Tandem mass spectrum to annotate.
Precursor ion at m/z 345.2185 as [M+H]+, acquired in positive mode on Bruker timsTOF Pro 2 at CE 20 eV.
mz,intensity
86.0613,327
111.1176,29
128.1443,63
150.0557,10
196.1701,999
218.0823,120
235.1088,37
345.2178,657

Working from [M+H]+: M = 345.2185 - 1.0073 = 344.2112 Da.
How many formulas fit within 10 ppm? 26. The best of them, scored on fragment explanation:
C13H28N8OS +1.6 ppm, 100%
C20H28N2O3 +3.6 ppm, 100%
C15H29ClN6O +6.1 ppm, 100%
C14H29N6O2P +6.6 ppm, 100%
Coverage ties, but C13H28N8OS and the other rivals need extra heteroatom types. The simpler C20H28N2O3 is right (+3.6 ppm; RDBE 8).
Taking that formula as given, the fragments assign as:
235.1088 C12H15N2O3+, loss of C8H14
218.0823 C12H12NO3+, loss of C8H17N
196.1701 C12H22NO+, loss of C8H7NO2
128.1443 C8H18N+, loss of C12H11NO3
86.0613 C4H8NO+, loss of C16H21NO2
Everything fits COc1cc(C#N)ccc1OCCCC(=O)NC1CCCC(C)C1C, a C20H28N2O3 molecule.
